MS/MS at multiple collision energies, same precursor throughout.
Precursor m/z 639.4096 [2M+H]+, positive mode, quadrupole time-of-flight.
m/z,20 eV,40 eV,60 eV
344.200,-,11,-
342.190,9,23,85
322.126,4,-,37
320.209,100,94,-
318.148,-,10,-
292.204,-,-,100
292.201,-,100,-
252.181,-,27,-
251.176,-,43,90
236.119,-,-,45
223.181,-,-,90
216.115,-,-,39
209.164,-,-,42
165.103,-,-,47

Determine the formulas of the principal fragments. 320.209 C16H26N5O2+, 252.181 C12H22N5O+, 251.176 C14H23N2O2+, 223.181 C13H23N2O+, 209.164 C12H21N2O+, 165.103 C9H13N2O+
Chemical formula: C16H25N5O2
Any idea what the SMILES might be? C(=O)(Cn1ccnn1)N1CCC(C(=O)N2CCCC(C)C2)CC1
